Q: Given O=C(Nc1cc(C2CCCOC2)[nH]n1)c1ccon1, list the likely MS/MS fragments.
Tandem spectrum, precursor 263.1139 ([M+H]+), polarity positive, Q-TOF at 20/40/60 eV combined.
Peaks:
strong (>30%): 176.082 245.103 263.114
medium (5-30%): 96.008 122.035 148.051 194.093 227.093
weak (<5%): 77.039 105.046 106.062 133.073 173.046 191.057 215.093 233.104
Ion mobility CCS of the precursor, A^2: 159.6
